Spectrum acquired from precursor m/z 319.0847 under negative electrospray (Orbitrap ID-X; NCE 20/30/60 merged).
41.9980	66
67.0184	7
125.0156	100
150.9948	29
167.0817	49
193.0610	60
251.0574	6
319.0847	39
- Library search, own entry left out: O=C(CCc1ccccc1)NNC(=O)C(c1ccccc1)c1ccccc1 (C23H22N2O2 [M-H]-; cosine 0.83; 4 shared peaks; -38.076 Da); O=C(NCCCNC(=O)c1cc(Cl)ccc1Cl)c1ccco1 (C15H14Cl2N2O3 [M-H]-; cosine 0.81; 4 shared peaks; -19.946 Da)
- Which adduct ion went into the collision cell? [M-H]-
- Top-ranked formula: C16H17ClN2O3
- The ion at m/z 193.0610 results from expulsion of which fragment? C7H7Cl
- Identity: N-(3-{[(4-chlorophenyl)acetyl]amino}propyl)furan-2-carboxamide
- What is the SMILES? O=C(Cc1ccc(Cl)cc1)NCCCNC(=O)c1ccco1
